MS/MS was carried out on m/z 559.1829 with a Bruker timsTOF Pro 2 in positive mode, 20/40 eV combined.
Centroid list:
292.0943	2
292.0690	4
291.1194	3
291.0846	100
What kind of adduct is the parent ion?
[2M+Na]+
What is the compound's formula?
C14H12N4O2
Which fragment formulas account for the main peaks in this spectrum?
291.0846 C14H12N4NaO2+
Hydrogen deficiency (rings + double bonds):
11
